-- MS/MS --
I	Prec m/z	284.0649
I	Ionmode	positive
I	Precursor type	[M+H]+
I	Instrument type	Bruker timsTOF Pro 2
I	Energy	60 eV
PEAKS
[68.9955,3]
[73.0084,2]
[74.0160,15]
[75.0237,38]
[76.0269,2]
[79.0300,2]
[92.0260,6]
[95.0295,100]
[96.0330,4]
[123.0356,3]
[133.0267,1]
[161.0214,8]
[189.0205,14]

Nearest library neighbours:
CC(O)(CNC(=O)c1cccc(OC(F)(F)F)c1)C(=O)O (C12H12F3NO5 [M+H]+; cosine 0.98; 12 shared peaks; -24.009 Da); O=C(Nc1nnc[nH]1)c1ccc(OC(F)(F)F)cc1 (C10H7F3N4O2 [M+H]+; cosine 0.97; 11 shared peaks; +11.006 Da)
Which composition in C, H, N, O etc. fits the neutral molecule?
C12H8F3N3O2
Fragment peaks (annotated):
161.0214 C7H4F3O+
Structure, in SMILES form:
O=C(Nc1ncccn1)c1ccc(OC(F)(F)F)cc1
